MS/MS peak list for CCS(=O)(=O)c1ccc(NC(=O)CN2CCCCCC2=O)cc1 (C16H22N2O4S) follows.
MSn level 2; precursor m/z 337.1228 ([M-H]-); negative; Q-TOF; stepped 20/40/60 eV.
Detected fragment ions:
{(91.043 66) [C6H5N-],(107.038 68) [C6H5NO-],(118.030 143) [C7H4NO-],(134.025 21),(155.005 164) [C6H5NO2S-],(181.992 33) [C7H4NO3S-],(184.044 279) [C8H10NO2S-],(244.123 387) [C14H16N2O2-],(337.124 999) [C16H21N2O4S-]}
